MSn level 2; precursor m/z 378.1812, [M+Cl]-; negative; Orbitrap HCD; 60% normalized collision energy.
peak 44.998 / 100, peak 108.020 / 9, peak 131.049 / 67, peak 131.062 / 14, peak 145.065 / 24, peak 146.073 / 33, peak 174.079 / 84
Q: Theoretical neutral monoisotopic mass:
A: 343.2121
Q: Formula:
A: C17H25N7O
Q: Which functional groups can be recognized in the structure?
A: tertiary amine, urea, benzene ring, piperidine
Q: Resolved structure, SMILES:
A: Cc1nnnn1-c1cccc(NC(=O)NCCN2CCC(C)CC2)c1
